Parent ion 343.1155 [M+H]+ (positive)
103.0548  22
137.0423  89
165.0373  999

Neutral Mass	342.1072
Formula	C15H22N2O3S2
Fragments	165.0373 C9H9OS+, 137.0423 C8H9S+
Smiles	CNS(=O)(=O)C1CCN(C(=O)c2csc3c2CCCC3)CC1
Instrument	Bruker timsTOF Pro 2
Collision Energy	40 eV
Ccs	179.3
